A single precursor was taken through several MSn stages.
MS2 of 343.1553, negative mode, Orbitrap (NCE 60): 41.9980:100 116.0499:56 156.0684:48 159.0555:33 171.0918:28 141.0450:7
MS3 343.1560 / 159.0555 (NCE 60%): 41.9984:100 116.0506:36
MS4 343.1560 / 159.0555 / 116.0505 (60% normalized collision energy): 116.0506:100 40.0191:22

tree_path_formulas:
C21H19N4O-, minus C12H12N2 gives C9H7N2O-, minus CHNO gives C8H6N-
Q: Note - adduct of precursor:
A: [M-H]-
Q: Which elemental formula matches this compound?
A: C21H20N4O
Q: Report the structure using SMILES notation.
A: Cn1nccc1-c1ccc(CCNC(=O)c2cc3ccccc3[nH]2)cc1
Q: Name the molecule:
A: N-{2-[4-(1-methyl-1H-pyrazol-5-yl)phenyl]ethyl}-1H-indole-2-carboxamide
